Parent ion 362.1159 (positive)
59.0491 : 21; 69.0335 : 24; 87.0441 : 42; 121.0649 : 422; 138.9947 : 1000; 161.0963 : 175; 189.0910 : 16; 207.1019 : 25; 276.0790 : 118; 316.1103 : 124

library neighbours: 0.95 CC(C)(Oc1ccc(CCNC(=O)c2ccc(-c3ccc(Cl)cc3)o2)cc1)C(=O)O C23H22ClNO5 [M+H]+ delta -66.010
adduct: [M+H]+
formula: C19H20ClNO4
class: Phenoxyacetic acid derivatives
name: bezafibrate
smiles: CC(C)(Oc1ccc(CCNC(=O)c2ccc(Cl)cc2)cc1)C(=O)O
instrument: Orbitrap ID-X
collision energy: 30% (normalized)
